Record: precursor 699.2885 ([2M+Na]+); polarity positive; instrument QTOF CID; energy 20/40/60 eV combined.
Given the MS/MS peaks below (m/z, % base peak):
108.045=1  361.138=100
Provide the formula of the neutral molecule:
C17H18N6O2
Putative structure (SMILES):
n1c(-c2ncccn2)noc1C1CCCCN1C(=O)c1cccn1C
